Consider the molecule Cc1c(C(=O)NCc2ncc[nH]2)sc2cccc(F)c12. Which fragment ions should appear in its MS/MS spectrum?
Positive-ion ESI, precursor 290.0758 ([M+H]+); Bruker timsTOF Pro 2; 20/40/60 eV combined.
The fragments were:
[
81.045 [9]
101.039 [3]
121.045 [3]
133.045 [4]
145.011 [12]
165.017 [36]
193.012 [100]
210.039 [5]
290.076 [16]
]
CCS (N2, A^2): 168.7
